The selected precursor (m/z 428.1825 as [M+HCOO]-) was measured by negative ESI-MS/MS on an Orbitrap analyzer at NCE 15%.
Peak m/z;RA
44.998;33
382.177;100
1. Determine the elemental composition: C21H25N3O4
2. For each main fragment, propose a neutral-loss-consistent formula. 382.177 C21H24N3O4-
3. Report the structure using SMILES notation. COc1ccccc1CN(CCO)C(=O)c1ccc2c(c1)NC(=O)C(C)N2C
